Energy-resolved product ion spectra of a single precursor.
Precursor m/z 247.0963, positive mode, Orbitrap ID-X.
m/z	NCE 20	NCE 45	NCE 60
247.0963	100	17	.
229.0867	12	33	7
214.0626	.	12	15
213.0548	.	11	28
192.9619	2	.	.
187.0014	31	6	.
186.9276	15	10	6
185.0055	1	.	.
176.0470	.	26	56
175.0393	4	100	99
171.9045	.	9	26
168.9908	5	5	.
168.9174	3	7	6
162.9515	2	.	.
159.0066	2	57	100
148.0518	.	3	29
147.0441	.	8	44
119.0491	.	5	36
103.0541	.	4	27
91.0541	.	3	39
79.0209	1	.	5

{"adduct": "[M+H]+", "fragments": "229.0867 C14H13O3+; 214.0626 C13H10O3+; 213.0548 C13H9O3+; 176.0470 C10H8O3+; 175.0393 C10H7O3+; 148.0518 C9H8O2+; 147.0441 C9H7O2+; 119.0491 C8H7O+", "formula": "C14H14O4", "name": "Marmesin", "smiles": "c12cc3c(cc1ccc(=O)o2)CC(C(C)(C)O)O3", "reported_from": "Angelica gigas, Angelica decursiva and 52 more"}
